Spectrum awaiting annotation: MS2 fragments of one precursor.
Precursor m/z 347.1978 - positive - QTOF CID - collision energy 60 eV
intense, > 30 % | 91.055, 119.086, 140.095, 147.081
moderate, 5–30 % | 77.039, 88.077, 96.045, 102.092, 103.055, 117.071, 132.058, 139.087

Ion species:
[M+H]+
Elemental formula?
C19H26N2O4
What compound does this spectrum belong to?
1-(2-methoxyethyl)-4-(6-methyl-3,4-dihydro-2H-1-benzopyran-2-carbonyl)-1,4-diazepan-2-one
Structure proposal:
COCCN1CCCN(C(=O)C2CCc3cc(C)ccc3O2)CC1=O
